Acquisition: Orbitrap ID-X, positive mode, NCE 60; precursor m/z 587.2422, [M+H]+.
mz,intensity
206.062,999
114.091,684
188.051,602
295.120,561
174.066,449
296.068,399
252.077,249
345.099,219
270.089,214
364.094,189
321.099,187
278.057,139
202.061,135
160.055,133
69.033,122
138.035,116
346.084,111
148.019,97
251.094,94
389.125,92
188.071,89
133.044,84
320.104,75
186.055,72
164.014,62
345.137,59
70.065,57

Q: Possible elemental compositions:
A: C31H31FN6O5 (+1.6 ppm), C20H40Cl2F4N8OS (-1.7 ppm), C24H41Cl2FN4O7 (+2.2 ppm), C24H40ClF5O8 (+3.0 ppm); 305 CHNOPSFCl formulas within 5 ppm
Q: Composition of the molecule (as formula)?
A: C31H31FN6O5
Q: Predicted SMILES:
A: O=C(NCCN1CCOCC1)c1cc2c(Oc3ccc(NC(=O)C4(C(=O)Nc5ccc(F)cc5)CC4)cc3)ccnc2[nH]1
Q: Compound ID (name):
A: Tyrosine kinase inhibitor
